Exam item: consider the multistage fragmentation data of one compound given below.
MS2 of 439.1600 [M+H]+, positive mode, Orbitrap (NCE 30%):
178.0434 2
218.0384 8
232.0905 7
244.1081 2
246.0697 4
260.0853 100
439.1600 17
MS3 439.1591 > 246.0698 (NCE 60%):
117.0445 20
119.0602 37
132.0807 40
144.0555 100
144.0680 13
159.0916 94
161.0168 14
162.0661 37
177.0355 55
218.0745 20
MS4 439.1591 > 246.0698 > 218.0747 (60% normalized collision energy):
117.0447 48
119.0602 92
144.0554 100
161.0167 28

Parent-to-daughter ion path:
C23H24FN4O2S+ -(C11H12FNO)-> C12H12N3OS+ -(CO)-> C11H12N3S+
Which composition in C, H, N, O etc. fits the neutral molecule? C23H23FN4O2S
Structure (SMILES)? CCC(SC1=Nc2ccccc2C2=NC(C(C)C)C(=O)N12)C(=O)Nc1ccc(F)cc1
